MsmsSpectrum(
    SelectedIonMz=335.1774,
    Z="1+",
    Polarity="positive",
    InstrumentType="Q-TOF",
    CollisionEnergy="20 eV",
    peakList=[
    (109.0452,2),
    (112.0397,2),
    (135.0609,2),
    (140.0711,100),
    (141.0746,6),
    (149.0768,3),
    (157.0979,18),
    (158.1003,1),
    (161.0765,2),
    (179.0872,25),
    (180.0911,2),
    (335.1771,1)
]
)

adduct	[M+H]+
formula	C18H23FN2O3
smiles	c1cc(F)ccc1C1(NC(=O)C2CC2C(=O)N(C)C)CCOCC1
name	(1R,2S)-N2-[4-(4-fluorophenyl)oxan-4-yl]-N1,N1-dimethylcyclopropane-1,2-dicarboxamide
